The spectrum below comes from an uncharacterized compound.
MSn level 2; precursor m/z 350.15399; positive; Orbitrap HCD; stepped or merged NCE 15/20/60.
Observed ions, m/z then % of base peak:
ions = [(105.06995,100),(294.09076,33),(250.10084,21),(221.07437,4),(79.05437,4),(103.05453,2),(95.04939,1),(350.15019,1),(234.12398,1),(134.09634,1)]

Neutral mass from [M+H]+: 350.15399 - 1.0073 = 349.1467 Da.
The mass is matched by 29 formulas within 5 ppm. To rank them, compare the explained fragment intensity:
C17H23N3O3S +2.0 ppm, 100%
C15H25FNO5P +3.7 ppm, 100%
C16H25ClFNO4 +3.1 ppm, 98%
C15H17F2N7O +1.3 ppm, 85%
C12H24ClN7OS +4.5 ppm, 85%
Parsimony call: C17H23N3O3S (+2.0 ppm, RDBE 8) beats C15H25FNO5P, which covers the fragments equally but needs more heteroatom kinds.
Interpreting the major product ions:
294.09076 C13H16N3O3S+, loss of butene (C4H8)
250.10084 C12H16N3OS+, loss of C5H8O2 (Boc group as isobutene + CO2)
221.07437 C11H13N2OS+, loss of C6H11NO2
105.06995 C8H9+, loss of C9H15N3O3S
79.05437 C6H7+, loss of C11H17N3O3S
Bond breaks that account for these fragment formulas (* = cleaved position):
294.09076 *OC(=O)NCCc1nnc(SCc2ccccc2C)o1
250.10084 *NCCc1nnc(SCc2ccccc2C)o1
221.07437 *Cc1nnc(SCc2ccccc2C)o1
105.06995 *Cc1ccccc1C
Spectrum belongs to tert-butyl 2-{5-[(2-methylbenzyl)sulfanyl]-1,3,4-oxadiazol-2-yl}ethylcarbamate (C17H23N3O3S); structure given as Cc1ccccc1CSc1nnc(CCNC(=O)OC(C)(C)C)o1.
